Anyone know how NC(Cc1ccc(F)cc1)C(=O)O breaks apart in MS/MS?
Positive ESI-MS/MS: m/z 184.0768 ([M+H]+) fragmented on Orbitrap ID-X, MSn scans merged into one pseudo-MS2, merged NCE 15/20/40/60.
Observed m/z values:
peak_mz Relative Ion
138.0713 1.00 C8H9FN+
91.0542 0.46 C7H7+
118.0651 0.40 C8H8N+
121.0448 0.18 C8H6F+
75.0228 0.18 C6H3+
109.0448 0.18 C7H6F+
65.0385 0.11
119.0492 0.10 C8H7O+
184.0770 0.08 C9H11FNO2+
101.0386 0.08 C8H5+
117.0574 0.07 C8H7N+
125.0396 0.06
97.0448 0.06 C6H6F+
167.0503 0.05 C9H8FO2+
149.0396 0.04 C9H6FO+
83.0291 0.03
113.0397 0.03
89.0384 0.02 C7H5+
